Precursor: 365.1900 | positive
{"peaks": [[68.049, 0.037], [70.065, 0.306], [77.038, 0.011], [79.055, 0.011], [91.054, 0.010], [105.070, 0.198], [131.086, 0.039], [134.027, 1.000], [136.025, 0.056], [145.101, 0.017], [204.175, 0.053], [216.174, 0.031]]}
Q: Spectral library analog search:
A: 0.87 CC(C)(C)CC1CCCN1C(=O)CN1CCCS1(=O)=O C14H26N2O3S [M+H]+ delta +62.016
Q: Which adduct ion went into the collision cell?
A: [M+H]+
Q: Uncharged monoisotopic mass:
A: 364.1821
Q: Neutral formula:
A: C19H28N2O3S
Q: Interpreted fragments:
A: 204.175 C14H22N+; 134.027 C4H8NO2S+; 131.086 C10H11+; 105.070 C8H9+; 70.065 C4H8N+
Q: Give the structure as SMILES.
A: Cc1ccc(CCC2CCN(C(=O)CN3CCCS3(=O)=O)CC2)cc1
Q: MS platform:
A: Bruker timsTOF Pro 2
Q: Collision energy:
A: 60 eV
Q: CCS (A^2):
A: 195.0
